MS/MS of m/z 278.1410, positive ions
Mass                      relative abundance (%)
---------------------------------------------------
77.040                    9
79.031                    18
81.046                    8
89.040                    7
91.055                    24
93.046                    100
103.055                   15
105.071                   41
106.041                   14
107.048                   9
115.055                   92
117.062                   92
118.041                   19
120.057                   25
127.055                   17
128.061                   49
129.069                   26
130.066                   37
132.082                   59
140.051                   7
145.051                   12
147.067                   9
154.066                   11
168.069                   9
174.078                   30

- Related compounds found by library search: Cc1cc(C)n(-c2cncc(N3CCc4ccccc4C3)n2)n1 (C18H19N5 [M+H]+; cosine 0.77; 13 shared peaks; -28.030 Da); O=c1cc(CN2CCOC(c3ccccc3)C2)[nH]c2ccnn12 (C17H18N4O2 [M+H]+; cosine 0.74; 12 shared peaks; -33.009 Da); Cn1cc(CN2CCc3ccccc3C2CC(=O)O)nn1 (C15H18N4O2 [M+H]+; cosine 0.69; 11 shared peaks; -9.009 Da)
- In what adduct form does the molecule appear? [M+H]+
- How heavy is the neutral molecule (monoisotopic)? 277.1327
- Formula: C16H15N5
- Which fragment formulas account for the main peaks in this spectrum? 132.082 C9H10N+; 115.055 C9H7+; 105.071 C8H9+
- Going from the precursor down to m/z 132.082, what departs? C7H6N4
- Does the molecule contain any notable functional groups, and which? benzene ring; pyrazole
- Structure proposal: c1ccc2c(c1)CCN(c1cncc(-n3cccn3)n1)C2
- Instrument: Bruker timsTOF Pro 2
- Which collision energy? 60 eV
